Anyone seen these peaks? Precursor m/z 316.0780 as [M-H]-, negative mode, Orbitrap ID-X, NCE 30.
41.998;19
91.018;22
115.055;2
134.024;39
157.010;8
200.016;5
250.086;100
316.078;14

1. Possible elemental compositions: C12H16FN3O4S (+2.3 ppm), C17H13F2NO3 (-3.4 ppm), C9H15ClF3N5O2 (-4.3 ppm), C15H12F5NO (+4.3 ppm); 31 CHNOPSFCl formulas within 5 ppm
2. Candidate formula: C17H13F2NO3
3. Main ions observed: 250.086 C16H12NO2-, 157.010 C7H3F2O2-, 134.024 C7H4NO2-, 91.018 C6H3O-, 41.998 CNO-
4. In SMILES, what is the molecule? O=C(NC1Cc2ccccc2C1)c1ccc2c(c1)OC(F)(F)O2
